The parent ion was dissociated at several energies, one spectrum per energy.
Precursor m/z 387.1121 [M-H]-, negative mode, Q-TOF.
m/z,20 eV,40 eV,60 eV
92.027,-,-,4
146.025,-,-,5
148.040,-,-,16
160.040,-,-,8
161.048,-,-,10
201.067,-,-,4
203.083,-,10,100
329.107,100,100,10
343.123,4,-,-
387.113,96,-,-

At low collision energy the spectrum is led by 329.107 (C18H18ClN2O2-); at high energy, 203.083 (C11H11N2O2-) takes over.
Determine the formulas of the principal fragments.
329.107 C18H18ClN2O2-, 203.083 C11H11N2O2-, 148.040 C8H6NO2-
Best-fit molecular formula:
C20H21ClN2O4
Which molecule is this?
2-(3-{4-[(3-chlorophenyl)methyl]piperazine-1-carbonyl}phenoxy)acetic acid
Annotation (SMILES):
O=C(O)COc1cccc(C(=O)N2CCN(Cc3cccc(Cl)c3)CC2)c1
